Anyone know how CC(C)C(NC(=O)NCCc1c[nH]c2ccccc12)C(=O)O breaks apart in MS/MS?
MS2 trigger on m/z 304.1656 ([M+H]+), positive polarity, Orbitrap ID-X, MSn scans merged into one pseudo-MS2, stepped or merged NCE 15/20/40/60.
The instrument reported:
strong (>30%): 144.0807 118.0859 72.0806 55.0541
medium (5-30%): 187.0866 143.0730 117.0698 115.0542 57.0572
weak (<5%): 132.0807 130.0651 117.0573 91.0542 56.0494
